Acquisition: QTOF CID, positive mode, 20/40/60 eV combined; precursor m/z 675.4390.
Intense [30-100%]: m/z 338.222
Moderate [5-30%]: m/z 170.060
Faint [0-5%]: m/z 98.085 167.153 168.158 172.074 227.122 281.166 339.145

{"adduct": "[2M+H]+", "neutral_mass": "337.2154", "formula": "C21H27N3O", "smiles": "C1CCC(N2CCCN(C(=O)c3cc4ccccc4nc3C)CC2)C1"}
